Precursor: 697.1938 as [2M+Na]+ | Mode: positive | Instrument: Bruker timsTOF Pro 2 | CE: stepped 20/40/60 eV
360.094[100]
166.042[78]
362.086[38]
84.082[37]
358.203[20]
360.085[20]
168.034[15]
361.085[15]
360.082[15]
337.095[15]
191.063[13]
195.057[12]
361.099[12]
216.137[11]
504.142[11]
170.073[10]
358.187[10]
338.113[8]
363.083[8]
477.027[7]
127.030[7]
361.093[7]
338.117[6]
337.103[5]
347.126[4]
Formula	C14H19N5OS2
Smiles	CNc1nc(CNC(=O)Nc2nc3c(s2)CC(C)CC3)cs1
